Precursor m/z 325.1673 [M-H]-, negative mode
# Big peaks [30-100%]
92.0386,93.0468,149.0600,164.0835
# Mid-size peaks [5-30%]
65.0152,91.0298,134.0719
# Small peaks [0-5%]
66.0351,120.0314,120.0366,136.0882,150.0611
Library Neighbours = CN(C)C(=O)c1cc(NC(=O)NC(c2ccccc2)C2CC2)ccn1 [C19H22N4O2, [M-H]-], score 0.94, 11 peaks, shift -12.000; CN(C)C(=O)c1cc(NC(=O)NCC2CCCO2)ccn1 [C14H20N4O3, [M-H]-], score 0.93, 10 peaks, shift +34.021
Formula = C18H22N4O2
Groups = amide, urea, benzene ring, pyridine
Smiles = CCc1ccccc1CNC(=O)Nc1ccnc(C(=O)N(C)C)c1
Instrument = Bruker timsTOF Pro 2
Collision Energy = 60 eV
Ccs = 190.2
